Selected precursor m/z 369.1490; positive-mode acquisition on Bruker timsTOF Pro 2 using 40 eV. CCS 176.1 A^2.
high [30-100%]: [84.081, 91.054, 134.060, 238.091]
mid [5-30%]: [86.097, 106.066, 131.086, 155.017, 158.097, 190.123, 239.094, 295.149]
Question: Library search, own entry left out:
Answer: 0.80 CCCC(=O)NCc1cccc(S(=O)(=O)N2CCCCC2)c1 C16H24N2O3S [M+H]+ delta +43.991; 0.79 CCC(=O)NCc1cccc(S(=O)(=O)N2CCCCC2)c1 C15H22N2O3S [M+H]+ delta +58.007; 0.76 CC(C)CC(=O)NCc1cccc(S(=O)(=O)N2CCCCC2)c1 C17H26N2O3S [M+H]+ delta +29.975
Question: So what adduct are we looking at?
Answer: [M+H]+
Question: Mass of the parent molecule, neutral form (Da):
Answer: 368.1406
Question: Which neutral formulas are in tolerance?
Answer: C17H24N2O5S (+3.1 ppm), C19H21N4O2P (+4.1 ppm), C15H24N6OS2 (-9.7 ppm); 95 CHNOPSFCl formulas within 10 ppm
Question: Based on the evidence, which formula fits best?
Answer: C17H24N2O5S
Question: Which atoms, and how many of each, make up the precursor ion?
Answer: C17H25N2O5S+
Question: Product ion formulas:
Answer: 295.149 C15H23N2O2S+, 238.091 C12H16NO2S+, 158.097 C11H12N+, 155.017 C7H7O2S+, 134.060 C8H8NO+, 106.066 C7H8N+, 91.054 C7H7+, 84.081 C5H10N+
Question: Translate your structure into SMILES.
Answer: O=S(=O)(c1cccc(CNC(=O)C(C)(C)C(=O)O)c1)N1CCCCC1
